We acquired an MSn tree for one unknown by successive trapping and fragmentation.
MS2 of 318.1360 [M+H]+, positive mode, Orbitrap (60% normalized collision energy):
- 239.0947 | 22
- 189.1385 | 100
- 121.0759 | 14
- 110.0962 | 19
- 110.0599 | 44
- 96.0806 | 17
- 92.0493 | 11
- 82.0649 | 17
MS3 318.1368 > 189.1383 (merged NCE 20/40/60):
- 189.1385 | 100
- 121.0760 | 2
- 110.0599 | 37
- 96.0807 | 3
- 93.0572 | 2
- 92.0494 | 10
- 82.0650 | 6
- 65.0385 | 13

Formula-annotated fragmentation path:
C17H21ClN3O+ -(C5H4ClNO)-> C12H17N2+
{"formula": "C17H20ClN3O", "name": "3-chloro-4-({1-[(pyridin-2-yl)methyl]piperidin-4-yl}methoxy)pyridine", "smiles": "Clc1cnccc1OCC1CCN(Cc2ccccn2)CC1"}
